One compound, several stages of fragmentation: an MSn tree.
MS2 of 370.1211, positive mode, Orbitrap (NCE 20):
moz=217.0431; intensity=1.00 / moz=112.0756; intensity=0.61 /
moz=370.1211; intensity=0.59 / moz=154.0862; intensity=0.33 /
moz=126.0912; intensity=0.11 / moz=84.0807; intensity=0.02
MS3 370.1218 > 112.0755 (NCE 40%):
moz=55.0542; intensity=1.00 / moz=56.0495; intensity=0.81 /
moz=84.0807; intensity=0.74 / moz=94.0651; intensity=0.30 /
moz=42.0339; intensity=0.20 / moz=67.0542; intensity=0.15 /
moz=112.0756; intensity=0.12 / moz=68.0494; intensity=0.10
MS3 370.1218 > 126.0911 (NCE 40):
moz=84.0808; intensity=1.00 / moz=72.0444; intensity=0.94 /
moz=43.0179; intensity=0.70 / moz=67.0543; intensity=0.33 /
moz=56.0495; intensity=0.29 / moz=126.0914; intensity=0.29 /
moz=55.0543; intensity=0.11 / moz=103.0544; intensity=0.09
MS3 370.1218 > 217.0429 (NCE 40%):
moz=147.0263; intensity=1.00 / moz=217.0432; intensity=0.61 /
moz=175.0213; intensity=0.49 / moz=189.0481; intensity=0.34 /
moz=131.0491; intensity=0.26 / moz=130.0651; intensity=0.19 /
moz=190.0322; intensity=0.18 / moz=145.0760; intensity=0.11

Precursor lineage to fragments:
C19H20N3O3S+ -(C13H10N2O2S)-> C6H10NO+
C19H20N3O3S+ -(C12H8N2O2S)-> C7H12NO+
C19H20N3O3S+ -(C8H11NO2)-> C11H9N2OS+
Precursor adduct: [M+H]+. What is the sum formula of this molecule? C19H19N3O3S. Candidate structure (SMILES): c1sc(NC(=O)C2CCN(C(C)=O)CC2)nc1-c1cc2ccccc2o1.
